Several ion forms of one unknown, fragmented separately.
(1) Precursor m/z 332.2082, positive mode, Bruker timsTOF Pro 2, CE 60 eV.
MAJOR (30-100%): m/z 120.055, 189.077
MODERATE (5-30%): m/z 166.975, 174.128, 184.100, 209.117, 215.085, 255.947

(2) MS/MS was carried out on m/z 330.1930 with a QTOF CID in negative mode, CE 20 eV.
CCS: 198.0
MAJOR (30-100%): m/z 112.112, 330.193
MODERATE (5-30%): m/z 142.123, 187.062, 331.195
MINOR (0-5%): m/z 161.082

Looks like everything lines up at 331.2009 from 332.2082 as [M+H]+, 331.2003 from 330.1930 as [M-H]- neutral.
Question: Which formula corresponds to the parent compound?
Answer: C17H25N5O2
Question: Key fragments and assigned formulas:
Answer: from the [M+H]+ precursor, 189.077 C9H9N4O+
Question: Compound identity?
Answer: N-{1,3-dimethyl-1H-pyrazolo[3,4-b]pyridin-5-yl}-2-(propan-2-yl)-1,4-oxazepane-4-carboxamide
Question: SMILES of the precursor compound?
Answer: Cc1nn(C)c2ncc(NC(=O)N3CCCOC(C(C)C)C3)cc12
